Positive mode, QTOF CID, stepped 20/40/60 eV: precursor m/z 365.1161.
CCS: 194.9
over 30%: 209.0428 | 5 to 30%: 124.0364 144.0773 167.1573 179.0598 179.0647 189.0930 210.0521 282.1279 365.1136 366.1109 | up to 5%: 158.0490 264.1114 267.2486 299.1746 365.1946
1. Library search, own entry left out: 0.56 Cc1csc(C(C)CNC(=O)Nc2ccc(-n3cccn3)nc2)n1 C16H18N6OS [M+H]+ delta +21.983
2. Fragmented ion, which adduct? [M+Na]+
3. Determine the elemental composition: C16H18N6OS
4. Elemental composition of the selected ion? C16H18N6NaOS+
5. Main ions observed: 210.0521 C9H7N4NaO+, 209.0428 C9H6N4NaO+
6. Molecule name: 3-[2-(5-methyl-1,3-thiazol-2-yl)propyl]-1-[6-(1H-pyrazol-1-yl)pyridin-3-yl]urea
7. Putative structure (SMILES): Cc1cnc(C(C)CNC(=O)Nc2ccc(-n3cccn3)nc2)s1
